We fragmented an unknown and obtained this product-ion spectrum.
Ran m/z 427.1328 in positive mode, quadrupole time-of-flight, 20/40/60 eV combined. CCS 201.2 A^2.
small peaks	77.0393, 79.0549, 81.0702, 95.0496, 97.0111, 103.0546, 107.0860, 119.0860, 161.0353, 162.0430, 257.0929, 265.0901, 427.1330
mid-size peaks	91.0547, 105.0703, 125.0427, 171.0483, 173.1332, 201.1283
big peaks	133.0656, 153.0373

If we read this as [M+H]+, the neutral should be 427.1328 - 1.0073 = 426.1255 Da.
formula_candidates=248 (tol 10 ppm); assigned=C22H22N2O5S; error=+1.4 ppm; rdbe=13
Main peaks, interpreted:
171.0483 C8H11O2S+, loss of C14H12N2O3
153.0373 C8H9OS+, loss of C14H14N2O4
125.0427 C7H9S+, loss of C15H14N2O5
107.0860 C8H11+, loss of C14H12N2O5S
105.0703 C8H9+, loss of C14H14N2O5S
95.0496 C6H7O+, loss of C16H16N2O4S
91.0547 C7H7+, loss of C15H16N2O5S
Candidate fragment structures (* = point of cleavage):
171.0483 *S(=O)(=O)c1ccc(C)c(C)c1
107.0860 *c1ccc(C)c(C)c1
105.0703 *c1ccc(C)c(C)c1
Structure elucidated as Cc1ccc(S(=O)(=O)C2(c3nc(-c4ccc5c(c4)OCO5)no3)CCCC2)cc1C; its formula is C22H22N2O5S.
